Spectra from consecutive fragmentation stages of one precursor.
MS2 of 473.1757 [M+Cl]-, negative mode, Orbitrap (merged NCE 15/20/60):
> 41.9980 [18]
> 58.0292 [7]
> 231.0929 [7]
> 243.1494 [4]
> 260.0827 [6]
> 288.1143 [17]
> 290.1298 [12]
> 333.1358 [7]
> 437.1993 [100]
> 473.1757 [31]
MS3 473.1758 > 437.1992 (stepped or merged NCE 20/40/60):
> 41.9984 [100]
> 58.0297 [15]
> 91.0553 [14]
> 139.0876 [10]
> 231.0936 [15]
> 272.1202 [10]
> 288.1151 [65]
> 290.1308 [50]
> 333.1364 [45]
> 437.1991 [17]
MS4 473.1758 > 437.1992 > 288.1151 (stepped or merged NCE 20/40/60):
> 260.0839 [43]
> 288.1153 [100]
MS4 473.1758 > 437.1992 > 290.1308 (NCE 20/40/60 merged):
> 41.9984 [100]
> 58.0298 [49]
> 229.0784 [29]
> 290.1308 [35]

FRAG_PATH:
C24H27ClFN4O3- -(ClH)-> C24H26FN4O3- -(C9H11NO)-> C15H15FN3O2-
C24H27ClFN4O3- -(ClH)-> C24H26FN4O3- -(C9H9NO)-> C15H17FN3O2-
{"formula": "C24H27FN4O3", "smiles": "O=C(CN1CCC2(CC1)NC(=O)N(Cc1ccc(F)cc1)C2=O)NCCc1ccccc1"}
